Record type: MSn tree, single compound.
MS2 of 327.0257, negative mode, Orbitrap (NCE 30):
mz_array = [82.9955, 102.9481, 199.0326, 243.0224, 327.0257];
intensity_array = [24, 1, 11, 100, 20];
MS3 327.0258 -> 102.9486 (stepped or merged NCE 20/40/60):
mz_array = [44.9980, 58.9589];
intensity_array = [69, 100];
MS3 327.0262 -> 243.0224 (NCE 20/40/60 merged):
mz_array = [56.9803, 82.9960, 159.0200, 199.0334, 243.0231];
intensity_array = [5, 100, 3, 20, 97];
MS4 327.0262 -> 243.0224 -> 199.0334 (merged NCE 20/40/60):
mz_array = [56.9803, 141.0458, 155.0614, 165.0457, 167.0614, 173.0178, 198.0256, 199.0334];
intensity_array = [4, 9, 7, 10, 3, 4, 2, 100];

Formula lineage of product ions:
C16H11N2O2S2- -(C4H4S)-> C12H7N2O2S- -(CO2)-> C11H7N2S-
Adduct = [M-H]-
Formula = C16H12N2O2S2
Smiles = C(=O)(Nc1ccccc1NC(=O)c1cccs1)c1cccs1
